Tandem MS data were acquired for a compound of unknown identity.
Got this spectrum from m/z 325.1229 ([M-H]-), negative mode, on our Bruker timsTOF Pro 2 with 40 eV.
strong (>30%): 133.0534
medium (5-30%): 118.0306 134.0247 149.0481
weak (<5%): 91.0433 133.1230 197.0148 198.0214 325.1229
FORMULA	C15H22N2O4S
SMILES	CC(=O)Nc1ccc(S(=O)(=O)N2CCCCC2C(C)O)cc1
NAME	N-(4-{[2-(1-hydroxyethyl)piperidin-1-yl]sulfonyl}phenyl)acetamide
